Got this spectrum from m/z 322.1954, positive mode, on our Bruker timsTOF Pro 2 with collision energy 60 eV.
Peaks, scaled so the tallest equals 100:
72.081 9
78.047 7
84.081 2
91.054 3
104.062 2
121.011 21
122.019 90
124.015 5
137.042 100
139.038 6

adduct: [M+H]+
formula: C17H27N3OS
groups: tertiary amine; urea; thioether; benzene ring; pyrrolidine
smiles: CCN(C)CC1CCN(C(=O)NCc2ccc(SC)cc2)C1
